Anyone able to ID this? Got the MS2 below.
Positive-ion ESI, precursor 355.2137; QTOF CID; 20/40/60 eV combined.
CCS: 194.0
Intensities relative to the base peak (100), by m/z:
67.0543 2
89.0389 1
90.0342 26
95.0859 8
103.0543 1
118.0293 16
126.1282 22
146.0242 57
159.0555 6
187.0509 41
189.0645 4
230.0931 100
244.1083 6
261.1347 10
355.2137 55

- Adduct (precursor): [M+H]+
- Calc. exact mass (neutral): 354.2056
- What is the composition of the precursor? C20H27N4O2+
- Annotated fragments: 230.0931 C12H12N3O2+, 187.0509 C10H7N2O2+, 90.0342 C6H4N+
- Fragment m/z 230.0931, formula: C12H12N3O2+
- What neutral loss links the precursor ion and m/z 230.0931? C8H15N
- Deduce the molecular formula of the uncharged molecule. C20H26N4O2
- Compute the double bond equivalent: 10
- Groups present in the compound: amide; tertiary amine; benzene ring; piperazine
- Putative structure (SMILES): Cc1nnc(-c2ccc(C(=O)N3CCN(C)CC34CCCCC4)cc2)o1
- Identified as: 4-methyl-1-[4-(5-methyl-1,3,4-oxadiazol-2-yl)benzoyl]-1,4-diazaspiro[5.5]undecane
